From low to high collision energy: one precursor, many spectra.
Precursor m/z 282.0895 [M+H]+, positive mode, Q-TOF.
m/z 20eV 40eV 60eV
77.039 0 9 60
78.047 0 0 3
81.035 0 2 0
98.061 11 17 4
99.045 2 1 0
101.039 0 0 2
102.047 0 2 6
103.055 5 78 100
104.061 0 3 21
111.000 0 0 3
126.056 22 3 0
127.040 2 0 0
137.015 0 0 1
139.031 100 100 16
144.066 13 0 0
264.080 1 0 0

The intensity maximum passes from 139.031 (C8H8Cl+) at low energy to 103.055 (C8H7+) at high energy.
{"fragments": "144.066 C6H10NO3+, 139.031 C8H8Cl+, 126.056 C6H8NO2+, 103.055 C8H7+, 98.061 C5H8NO+, 77.039 C6H5+", "formula": "C14H16ClNO3", "smiles": "CC(NC(=O)C1(C(=O)O)CCC1)c1cccc(Cl)c1"}
